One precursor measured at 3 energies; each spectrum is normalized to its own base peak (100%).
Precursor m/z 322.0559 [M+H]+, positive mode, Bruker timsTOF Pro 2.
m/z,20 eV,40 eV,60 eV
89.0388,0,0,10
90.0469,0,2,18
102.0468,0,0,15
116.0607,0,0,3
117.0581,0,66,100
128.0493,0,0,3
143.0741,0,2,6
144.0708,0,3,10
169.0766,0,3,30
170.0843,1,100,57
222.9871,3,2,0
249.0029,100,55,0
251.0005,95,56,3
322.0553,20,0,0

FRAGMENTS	249.0029 C11H10BrN2+, 170.0843 C11H10N2+, 169.0766 C11H9N2+
FORMULA	C14H16BrN3O
SMILES	CCC(=O)NC(C)c1nc(-c2ccc(Br)cc2)c[nH]1
